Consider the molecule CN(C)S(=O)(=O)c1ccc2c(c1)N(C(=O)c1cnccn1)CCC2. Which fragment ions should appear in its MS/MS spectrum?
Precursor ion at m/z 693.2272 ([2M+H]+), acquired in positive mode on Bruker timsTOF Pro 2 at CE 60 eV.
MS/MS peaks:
ProductMz I
302.0596 1.000
238.0999 0.265
211.0826 0.214
132.0816 0.766
107.0260 0.054
79.0283 0.044
CCS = 245.2
